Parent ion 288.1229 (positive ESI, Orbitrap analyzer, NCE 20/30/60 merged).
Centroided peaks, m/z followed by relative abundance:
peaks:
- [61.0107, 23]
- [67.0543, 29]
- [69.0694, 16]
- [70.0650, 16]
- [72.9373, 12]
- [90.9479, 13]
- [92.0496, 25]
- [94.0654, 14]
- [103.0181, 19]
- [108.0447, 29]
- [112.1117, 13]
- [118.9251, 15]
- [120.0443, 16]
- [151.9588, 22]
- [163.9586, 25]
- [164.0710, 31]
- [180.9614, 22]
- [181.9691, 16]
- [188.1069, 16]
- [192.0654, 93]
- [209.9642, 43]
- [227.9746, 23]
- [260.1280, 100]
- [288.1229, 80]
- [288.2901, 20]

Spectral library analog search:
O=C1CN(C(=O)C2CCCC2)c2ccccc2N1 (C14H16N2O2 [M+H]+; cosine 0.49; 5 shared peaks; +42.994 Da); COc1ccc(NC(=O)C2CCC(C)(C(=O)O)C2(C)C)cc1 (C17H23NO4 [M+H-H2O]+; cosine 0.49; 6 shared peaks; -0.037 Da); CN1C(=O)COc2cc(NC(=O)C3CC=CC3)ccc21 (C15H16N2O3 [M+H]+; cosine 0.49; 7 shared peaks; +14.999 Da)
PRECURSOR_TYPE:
[M+H-H2O]+
Formula:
C16H19NO5
SMILES:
C(C)OC(=O)c1ccc(NC(=O)C2CCC(C(=O)O)C2)cc1
